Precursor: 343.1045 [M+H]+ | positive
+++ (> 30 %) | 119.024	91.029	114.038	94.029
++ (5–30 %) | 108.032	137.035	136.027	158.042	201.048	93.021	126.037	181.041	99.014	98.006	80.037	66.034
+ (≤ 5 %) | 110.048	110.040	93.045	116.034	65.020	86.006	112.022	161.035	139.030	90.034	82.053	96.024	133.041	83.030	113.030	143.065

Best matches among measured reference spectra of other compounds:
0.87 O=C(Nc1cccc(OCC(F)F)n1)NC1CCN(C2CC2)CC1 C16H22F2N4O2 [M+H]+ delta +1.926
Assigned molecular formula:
C14H16F2N4O2S
Formula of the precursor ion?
C14H17F2N4O2S+
What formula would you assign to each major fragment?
119.024 C6H3N2O+; 114.038 C5H8NS+; 91.029 C5H3N2+
Which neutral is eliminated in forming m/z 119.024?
C8H14F2N2OS
Top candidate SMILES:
c1ccc(OCC(F)F)nc1NC(=O)NCC(C)c1nccs1
MS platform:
Bruker timsTOF Pro 2
Which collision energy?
60 eV
CCS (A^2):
170.2
